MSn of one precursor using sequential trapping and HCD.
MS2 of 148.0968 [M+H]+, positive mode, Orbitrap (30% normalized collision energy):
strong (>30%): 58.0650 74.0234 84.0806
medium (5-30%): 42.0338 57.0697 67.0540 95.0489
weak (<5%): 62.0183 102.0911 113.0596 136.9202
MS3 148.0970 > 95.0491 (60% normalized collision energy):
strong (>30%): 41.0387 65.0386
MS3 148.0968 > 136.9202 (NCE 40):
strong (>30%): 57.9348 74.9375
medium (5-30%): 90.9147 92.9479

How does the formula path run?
C6H14NO3+ -(H7NO2)-> C6H7O+
Formula: C6H13NO3
Np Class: Amino acids and Peptides > Small peptides > Aminoacids
Smiles: CC(O)C(C)C(N)C(=O)O
Name: Hydroxyisoleucine
Main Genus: Trigonella
